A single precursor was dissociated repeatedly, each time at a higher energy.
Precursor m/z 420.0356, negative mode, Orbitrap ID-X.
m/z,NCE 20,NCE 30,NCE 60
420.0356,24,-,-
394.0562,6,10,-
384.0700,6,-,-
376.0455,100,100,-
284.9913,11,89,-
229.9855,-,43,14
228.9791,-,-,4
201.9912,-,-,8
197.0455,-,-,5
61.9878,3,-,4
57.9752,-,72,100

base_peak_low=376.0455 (C21H14NO2S2-); base_peak_high=57.9752 (CNS-)
Question: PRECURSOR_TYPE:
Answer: [M-H]-
Question: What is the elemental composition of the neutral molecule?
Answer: C22H15NO4S2
Question: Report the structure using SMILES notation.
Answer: O=C(O)c1ccc(-c2ccc(C=C3SC(=S)N(Cc4ccccc4)C3=O)o2)cc1
Question: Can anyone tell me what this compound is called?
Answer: Leukadherin-1
